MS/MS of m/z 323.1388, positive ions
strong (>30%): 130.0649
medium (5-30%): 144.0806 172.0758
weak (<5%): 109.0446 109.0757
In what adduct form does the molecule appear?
[M+H]+
Q: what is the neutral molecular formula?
C19H18N2O3
Q: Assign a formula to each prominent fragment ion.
172.0758 C11H10NO+, 144.0806 C10H10N+, 130.0649 C9H8N+
Which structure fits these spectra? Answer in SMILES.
COC(=O)c1cccc(NC(=O)CCc2cccc3[nH]ccc23)c1
Name:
METHYL 3-[3-(1H-INDOL-4-YL)PROPANAMIDO]BENZOATE
Instrument:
Orbitrap ID-X
Energy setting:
NCE 60
